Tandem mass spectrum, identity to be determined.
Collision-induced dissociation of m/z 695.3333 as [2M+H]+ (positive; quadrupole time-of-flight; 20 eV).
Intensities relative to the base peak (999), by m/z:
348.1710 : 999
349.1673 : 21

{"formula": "C21H21N3O2", "smiles": "C1CC(c2c[nH]c3ccc(OC)cc23)=CCN1C(=O)c1ccc(C)nc1"}
